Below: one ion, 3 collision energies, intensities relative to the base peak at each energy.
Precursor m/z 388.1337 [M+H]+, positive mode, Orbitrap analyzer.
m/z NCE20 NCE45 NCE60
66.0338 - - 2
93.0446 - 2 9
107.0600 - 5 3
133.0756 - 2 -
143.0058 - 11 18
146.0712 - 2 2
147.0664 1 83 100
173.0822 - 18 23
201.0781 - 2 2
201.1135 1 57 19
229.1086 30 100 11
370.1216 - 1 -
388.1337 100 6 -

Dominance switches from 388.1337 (C19H20ClFN5O+) to 147.0664 (C7H7N4+) across the collision energy range.
{"fragments": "229.1086 C12H13N4O+; 201.1135 C11H13N4+; 173.0822 C9H9N4+; 147.0664 C7H7N4+; 143.0058 C7H5ClF+", "formula": "C19H19ClFN5O", "smiles": "O=C(NCc1ccc(F)c(Cl)c1)C1CCN(c2nnc3ccccn23)CC1", "name": "N-[(3-CHLORO-4-FLUOROPHENYL)METHYL]-1-{[1,2,4]TRIAZOLO[4,3-A]PYRIDIN-3-YL}PIPERIDINE-4-CARBOXAMIDE"}
